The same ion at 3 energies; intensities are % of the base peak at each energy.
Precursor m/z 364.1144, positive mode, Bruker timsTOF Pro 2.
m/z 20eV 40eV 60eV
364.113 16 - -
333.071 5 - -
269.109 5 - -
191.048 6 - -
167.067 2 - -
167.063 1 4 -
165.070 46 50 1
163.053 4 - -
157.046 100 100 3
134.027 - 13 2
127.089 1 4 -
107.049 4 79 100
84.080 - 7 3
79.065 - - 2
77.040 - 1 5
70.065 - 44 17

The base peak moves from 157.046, C8H7F2O+, at the lowest energy to 107.049, C7H7O+, at the highest.
1. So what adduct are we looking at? [M+H]+
2. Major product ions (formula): 157.046 C8H7F2O+, 134.027 C4H8NO2S+, 107.049 C7H7O+, 70.065 C4H8N+
3. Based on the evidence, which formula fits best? C14H19F2N3O4S
4. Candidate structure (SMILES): CNS(=O)(=O)C1CCN(C(=O)NCc2ccc(OC(F)F)cc2)C1
